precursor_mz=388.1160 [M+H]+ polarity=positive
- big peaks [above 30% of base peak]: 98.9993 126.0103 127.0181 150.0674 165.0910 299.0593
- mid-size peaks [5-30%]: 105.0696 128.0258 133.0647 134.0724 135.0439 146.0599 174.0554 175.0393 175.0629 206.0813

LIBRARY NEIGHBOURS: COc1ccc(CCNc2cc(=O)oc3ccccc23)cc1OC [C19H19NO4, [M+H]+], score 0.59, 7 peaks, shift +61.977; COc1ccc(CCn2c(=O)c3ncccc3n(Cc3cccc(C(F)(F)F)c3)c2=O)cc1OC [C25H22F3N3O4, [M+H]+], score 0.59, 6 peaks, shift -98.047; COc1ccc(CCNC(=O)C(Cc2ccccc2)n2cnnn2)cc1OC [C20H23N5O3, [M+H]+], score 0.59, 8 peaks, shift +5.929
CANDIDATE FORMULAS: C13H27Cl2N5S2 (+0.6 ppm), C14H22ClF3N3O2P (-0.8 ppm), C14H24F2NO5PS (+1.6 ppm), C18H21Cl2F2N3 (+1.7 ppm), C18H18ClN5O3 (-2.8 ppm); 67 CHNOPSFCl formulas within 5 ppm
FORMULA: C18H18ClN5O3
FRAGMENTS: 206.0813 C11H12NO3+; 165.0910 C10H13O2+; 146.0599 C9H8NO+; 133.0647 C9H9O+; 105.0696 C8H9+
SMILES: COc1ccc(CCNC(=O)c2nnn(-c3ccc(Cl)cc3)n2)cc1OC
INSTRUMENT: Orbitrap ID-X
COLLISION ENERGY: NCE 60
